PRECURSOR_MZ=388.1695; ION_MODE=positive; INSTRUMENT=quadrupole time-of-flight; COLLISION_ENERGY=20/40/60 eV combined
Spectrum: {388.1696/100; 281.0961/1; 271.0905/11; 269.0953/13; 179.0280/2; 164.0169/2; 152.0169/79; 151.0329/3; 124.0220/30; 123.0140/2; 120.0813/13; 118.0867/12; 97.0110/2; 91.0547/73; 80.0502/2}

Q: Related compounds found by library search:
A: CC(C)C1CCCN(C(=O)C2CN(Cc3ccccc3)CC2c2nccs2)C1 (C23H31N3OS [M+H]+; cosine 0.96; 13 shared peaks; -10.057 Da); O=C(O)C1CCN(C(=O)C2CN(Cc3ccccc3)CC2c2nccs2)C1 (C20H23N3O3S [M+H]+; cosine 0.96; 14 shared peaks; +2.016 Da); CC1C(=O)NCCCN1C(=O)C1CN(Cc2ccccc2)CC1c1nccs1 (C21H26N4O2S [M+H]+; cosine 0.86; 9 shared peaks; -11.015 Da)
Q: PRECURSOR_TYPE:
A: [M+H]+
Q: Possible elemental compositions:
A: C20H25N3O3S (+1.4 ppm), C10H23F2N9O3S (+2.5 ppm), C10H23F6N7S (-4.5 ppm), C15H23F2N7OS (-7.9 ppm); 94 CHNOPSFCl formulas within 10 ppm
Q: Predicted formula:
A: C20H25N3O3S
Q: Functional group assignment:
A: amide, alcohol, methoxy, tertiary amine, benzene ring, pyrrolidine, thiazole
Q: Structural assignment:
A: COCC1(O)CN(C(=O)C2CN(Cc3ccccc3)CC2c2nccs2)C1
